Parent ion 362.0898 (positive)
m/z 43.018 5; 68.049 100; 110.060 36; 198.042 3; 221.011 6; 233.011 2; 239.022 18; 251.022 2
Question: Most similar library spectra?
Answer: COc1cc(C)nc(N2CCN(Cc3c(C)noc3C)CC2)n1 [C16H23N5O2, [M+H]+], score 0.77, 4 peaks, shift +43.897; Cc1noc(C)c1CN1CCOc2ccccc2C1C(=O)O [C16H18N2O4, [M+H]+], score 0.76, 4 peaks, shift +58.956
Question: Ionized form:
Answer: [M+H]+
Question: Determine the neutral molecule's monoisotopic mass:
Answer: 361.0829
Question: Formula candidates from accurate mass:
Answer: C17H16ClN3O4 (-1.1 ppm), C15H20FNO4S2 (+2.1 ppm), C10H12F5N5O4 (+4.4 ppm); 55 CHNOPSFCl formulas within 5 ppm
Question: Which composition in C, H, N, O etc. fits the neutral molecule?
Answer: C17H16ClN3O4
Question: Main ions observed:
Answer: 239.022 C10H8ClN2O3+; 221.011 C10H6ClN2O2+; 110.060 C6H8NO+; 68.049 C4H6N+; 43.018 C2H3O+
Question: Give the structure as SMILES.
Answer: COC(=O)c1c(NCc2c(C)noc2C)c2cccc(Cl)c2[nH]c1=O
Question: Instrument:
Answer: Orbitrap ID-X
Question: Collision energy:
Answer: NCE 60
